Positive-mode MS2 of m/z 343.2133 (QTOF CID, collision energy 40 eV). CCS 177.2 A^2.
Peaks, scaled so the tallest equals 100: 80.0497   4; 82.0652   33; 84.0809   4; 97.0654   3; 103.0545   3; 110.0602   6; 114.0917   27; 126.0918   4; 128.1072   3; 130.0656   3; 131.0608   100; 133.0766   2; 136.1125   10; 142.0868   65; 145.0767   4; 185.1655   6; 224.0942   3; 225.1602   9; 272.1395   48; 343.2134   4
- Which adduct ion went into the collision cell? [M+H]+
- Neutral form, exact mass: 342.2056
- Which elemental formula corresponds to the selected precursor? C19H27N4O2+
- Chemical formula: C19H26N4O2
- Detected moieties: amide, methoxy, tertiary amine, benzene ring, pyrrolidine, pyrazole
- Canonical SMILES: c1ccc2cnn(CC(=O)N3CC(OC)CC3CN3CCCC3)c2c1
- Assigned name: 2-(1H-indazol-1-yl)-1-[(2S,4S)-4-methoxy-2-[(pyrrolidin-1-yl)methyl]pyrrolidin-1-yl]ethan-1-one
